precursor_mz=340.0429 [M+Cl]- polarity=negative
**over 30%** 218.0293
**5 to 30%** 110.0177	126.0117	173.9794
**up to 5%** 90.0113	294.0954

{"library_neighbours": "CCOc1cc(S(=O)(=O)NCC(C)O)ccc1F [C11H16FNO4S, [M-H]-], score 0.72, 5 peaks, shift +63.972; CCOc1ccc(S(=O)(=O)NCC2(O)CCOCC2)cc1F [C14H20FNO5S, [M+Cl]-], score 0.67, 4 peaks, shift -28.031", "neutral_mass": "305.0733", "candidate_formulas": "C12H16FNO5S (+0.6 ppm), C12H14ClF2N3O2 (-2.5 ppm), C11H15NO9 (-3.9 ppm), C12H19NO4S2 (-6.7 ppm), C16H16FNS2 (+8.8 ppm); 52 CHNOPSFCl formulas within 10 ppm", "formula": "C12H16FNO5S", "fragments": "218.0293 C8H9FNO3S-", "name": "4-[4-(dimethylsulfamoyl)-2-fluorophenoxy]butanoic acid", "smiles": "CN(C)S(=O)(=O)c1ccc(OCCCC(=O)O)c(F)c1", "instrument": "Bruker timsTOF Pro 2", "collision_energy": "stepped 20/40/60 eV", "ccs": "170.1"}
